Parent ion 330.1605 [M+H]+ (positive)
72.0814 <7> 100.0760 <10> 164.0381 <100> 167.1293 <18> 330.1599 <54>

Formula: C13H23N5O3S
Fragments: 167.1293 C8H15N4+; 164.0381 C5H10NO3S+; 100.0760 C5H10NO+; 72.0814 C4H10N+
Smiles: C1CC(Cn2cncn2)CN(S(=O)(=O)C(C)C(=O)N(C)C)C1
Instrument: Bruker timsTOF Pro 2
Collision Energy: 20 eV
